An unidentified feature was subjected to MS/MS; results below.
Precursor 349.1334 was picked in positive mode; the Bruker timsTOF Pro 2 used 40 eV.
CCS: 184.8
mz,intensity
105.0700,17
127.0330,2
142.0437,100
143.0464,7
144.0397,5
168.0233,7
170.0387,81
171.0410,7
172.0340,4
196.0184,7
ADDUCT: [M+H]+
NEUTRAL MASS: 348.1256
FRAGMENTS: 170.0387 C6H8N3OS+; 142.0437 C5H8N3S+; 105.0700 C8H9+
FORMULA: C16H20N4O3S
RDBE: 9
SMILES: COC(=O)CCCc1nnc(NC(=O)NC(C)c2ccccc2)s1
